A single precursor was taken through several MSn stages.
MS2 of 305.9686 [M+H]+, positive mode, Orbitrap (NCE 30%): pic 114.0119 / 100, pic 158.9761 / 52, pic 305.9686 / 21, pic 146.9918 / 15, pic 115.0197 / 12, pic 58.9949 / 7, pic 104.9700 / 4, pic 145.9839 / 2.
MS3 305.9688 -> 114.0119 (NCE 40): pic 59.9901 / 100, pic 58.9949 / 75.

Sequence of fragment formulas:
C10H10Cl2N3S2+ -(C7H6Cl2S)-> C3H4N3S+
1. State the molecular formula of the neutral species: C10H9Cl2N3S2
2. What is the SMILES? Nc1nnc(CSCc2ccc(Cl)cc2Cl)s1
